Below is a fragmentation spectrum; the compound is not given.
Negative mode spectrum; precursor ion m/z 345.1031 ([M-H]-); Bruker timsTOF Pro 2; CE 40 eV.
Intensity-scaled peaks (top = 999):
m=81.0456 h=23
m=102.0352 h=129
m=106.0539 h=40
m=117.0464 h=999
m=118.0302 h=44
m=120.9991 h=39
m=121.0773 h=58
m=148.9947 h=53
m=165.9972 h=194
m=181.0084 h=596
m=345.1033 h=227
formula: C16H18N4O3S
groups: nitrile, sulfonamide, benzene ring, imidazole
smiles: Cn1ccnc1C1OCCC1CNS(=O)(=O)c1cccc(C#N)c1
